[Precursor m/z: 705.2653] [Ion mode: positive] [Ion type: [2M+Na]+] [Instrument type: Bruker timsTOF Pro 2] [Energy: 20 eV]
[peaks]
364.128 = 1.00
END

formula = C18H19N3O4
